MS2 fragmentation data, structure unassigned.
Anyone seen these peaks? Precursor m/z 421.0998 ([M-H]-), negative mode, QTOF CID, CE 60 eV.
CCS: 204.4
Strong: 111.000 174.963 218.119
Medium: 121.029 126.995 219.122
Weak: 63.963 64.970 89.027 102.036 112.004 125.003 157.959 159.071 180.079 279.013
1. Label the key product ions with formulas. 218.119 C13H16NO2-; 174.963 C6H4ClO2S-; 157.959 C6H3ClOS-; 111.000 C6H4Cl-; 64.970 HO2S-; 63.963 O2S-
2. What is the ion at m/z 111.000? C6H4Cl-
3. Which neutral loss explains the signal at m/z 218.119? C7H6ClNO2S
4. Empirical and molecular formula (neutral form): C20H23ClN2O4S
5. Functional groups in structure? amide, sulfonamide, benzene ring, morpholine, aryl chloride
6. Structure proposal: CC1CN(C(=O)c2ccc(CNS(=O)(=O)c3cccc(Cl)c3)cc2)CC(C)O1
